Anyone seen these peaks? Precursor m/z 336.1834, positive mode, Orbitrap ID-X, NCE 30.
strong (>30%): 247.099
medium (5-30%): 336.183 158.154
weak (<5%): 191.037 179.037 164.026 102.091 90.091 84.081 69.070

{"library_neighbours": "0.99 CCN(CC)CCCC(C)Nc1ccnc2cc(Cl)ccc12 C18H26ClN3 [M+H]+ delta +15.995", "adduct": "[M+H]+", "neutral_mass": "335.1764", "formula": "C18H26ClN3O", "fragments": "247.099 C14H16ClN2+, 179.037 C9H8ClN2+, 158.154 C9H20NO+, 102.091 C5H12NO+", "class": "Quinolines and derivatives / Aminoquinolines and derivatives", "smiles": "N(CC)(CCO)CCCC(C)Nc1ccnc2cc(Cl)ccc12", "name": "Hydroxychloroquine"}
